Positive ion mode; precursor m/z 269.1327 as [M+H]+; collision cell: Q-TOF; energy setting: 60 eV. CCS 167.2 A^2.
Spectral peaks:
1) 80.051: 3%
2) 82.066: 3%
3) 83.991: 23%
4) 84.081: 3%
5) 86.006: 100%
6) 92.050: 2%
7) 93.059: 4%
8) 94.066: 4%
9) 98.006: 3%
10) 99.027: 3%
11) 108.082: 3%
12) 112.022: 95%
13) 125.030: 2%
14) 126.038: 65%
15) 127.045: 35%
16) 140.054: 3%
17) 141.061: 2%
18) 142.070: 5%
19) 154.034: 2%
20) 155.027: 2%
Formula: C13H20N2O2S. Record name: 2-tert-butyl-N-[1-(2-hydroxyethyl)cyclopropyl]-1,3-thiazole-5-carboxamide. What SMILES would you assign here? CC(C)(C)c1ncc(C(=O)NC2(CCO)CC2)s1.
